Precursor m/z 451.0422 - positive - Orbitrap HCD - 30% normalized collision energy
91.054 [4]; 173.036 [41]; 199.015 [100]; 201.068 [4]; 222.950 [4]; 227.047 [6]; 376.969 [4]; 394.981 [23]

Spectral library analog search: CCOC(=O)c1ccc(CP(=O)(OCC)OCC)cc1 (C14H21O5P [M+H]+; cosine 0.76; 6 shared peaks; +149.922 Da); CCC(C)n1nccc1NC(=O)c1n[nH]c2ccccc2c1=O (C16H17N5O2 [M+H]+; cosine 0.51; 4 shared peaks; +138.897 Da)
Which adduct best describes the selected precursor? [M+H]+
Based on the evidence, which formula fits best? C19H20BrN2O4P
What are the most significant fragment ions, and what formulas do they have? 394.981 C15H13BrN2O4P+, 376.969 C15H11BrN2O3P+, 227.047 C10H12O4P+, 222.950 C8H4BrN2O+, 201.068 C9H14O3P+, 91.054 C7H7+
Class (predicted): Benzenoids > Benzene and substituted derivatives > Anilides
Report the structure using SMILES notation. CCOP(=O)(Cc1ccc(C(=O)Nc2ccc(Br)cc2C#N)cc1)OCC
Library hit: Ibrolipim
